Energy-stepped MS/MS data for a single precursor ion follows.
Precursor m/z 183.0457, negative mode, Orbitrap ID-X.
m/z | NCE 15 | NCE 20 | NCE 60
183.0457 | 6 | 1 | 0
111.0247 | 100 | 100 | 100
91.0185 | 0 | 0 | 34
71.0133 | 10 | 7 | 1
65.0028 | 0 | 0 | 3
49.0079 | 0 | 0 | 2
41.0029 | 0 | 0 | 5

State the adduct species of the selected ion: [M-H]-
State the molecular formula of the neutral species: C9H9FO3
Candidate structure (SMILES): CC(Oc1cccc(F)c1)C(=O)O
Name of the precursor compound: 2-(3-fluorophenoxy)propanoic acid
